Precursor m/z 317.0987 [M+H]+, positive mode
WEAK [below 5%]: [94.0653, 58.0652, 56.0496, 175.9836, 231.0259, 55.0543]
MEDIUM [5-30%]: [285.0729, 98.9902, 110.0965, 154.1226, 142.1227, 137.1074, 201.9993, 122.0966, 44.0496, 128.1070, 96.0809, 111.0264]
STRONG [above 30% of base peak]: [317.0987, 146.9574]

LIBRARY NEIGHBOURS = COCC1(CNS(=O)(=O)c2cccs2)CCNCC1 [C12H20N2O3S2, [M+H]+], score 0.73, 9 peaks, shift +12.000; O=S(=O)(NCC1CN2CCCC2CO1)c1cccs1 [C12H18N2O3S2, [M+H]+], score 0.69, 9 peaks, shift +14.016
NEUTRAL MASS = 316.0915
FORMULA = C13H20N2O3S2
FRAGMENTS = 285.0729 C12H17N2O2S2+, 201.9993 C7H8NO2S2+, 154.1226 C9H16NO+, 146.9574 C4H3O2S2+, 142.1227 C8H16NO+, 137.1074 C8H13N2+, 122.0966 C8H12N+, 110.0965 C7H12N+
SMILES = COC1CCN(C2CN(S(=O)(=O)c3cccs3)C2)CC1
INSTRUMENT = Orbitrap ID-X
COLLISION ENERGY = NCE 20/30/45/60 merged
